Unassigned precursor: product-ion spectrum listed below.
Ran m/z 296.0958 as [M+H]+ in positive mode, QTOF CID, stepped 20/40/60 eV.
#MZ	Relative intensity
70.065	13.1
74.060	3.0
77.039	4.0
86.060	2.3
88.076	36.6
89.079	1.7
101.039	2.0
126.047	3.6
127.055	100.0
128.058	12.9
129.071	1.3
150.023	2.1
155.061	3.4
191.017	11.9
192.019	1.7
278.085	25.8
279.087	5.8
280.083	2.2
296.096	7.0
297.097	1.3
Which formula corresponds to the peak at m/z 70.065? C4H8N+. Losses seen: H2O (water) to 278.085. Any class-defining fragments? 77.039 = phenyl. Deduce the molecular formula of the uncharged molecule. C14H17NO4S. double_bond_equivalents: 7. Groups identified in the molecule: alcohol, sulfonamide, benzene ring. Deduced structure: O=S(=O)(c1ccc2ccccc2c1)N(CCO)CCO.
